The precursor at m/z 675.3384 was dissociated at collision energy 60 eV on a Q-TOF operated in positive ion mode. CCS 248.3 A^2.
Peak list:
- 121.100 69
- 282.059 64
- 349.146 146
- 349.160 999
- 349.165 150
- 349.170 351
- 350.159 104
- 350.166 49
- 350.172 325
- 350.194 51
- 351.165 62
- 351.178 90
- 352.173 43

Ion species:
[2M+Na]+
Which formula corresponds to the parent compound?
C18H22N4O2
Equivalents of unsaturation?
10
Groups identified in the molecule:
amide; benzene ring; piperidine
Compound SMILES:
CCn1cnnc1C1CCN(C(=O)C2Cc3ccccc3O2)CC1
